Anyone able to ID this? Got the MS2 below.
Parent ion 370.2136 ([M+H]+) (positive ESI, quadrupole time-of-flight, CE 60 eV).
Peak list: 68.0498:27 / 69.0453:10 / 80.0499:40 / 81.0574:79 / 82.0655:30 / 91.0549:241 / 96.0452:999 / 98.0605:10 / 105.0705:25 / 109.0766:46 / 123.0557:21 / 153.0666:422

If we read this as [M+H]+, the neutral should be 370.2136 - 1.0073 = 369.2063 Da.
Neutral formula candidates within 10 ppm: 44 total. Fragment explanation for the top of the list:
C18H28FN3O4 -0.2 ppm, 100%
C21H27N3O3 +2.9 ppm, 100%
C15H28N7O2P +5.7 ppm, 100%
Fragment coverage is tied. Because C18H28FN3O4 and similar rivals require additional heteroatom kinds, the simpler C21H27N3O3 is chosen (+2.9 ppm; RDBE 10).
Fragment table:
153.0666 C7H9N2O2+, loss of C14H19NO
109.0766 C6H9N2+, loss of C15H19NO3
91.0549 C7H7+, loss of C14H21N3O3
Which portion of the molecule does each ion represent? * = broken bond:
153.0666 *Cn1c(=O)c(C)cn(C)c1=O
The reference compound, Cc1cn(C)c(=O)n(CC(=O)NCC2(c3ccccc3)CCCCC2)c1=O, has the formula C21H27N3O3.
